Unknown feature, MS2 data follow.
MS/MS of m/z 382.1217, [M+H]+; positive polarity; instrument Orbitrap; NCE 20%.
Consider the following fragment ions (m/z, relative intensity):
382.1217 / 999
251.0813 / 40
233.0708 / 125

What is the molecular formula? C20H19N3O3S
Predicted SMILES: CSCCC(NC(=O)c1cc(-c2ccccn2)nc2ccccc12)C(=O)O
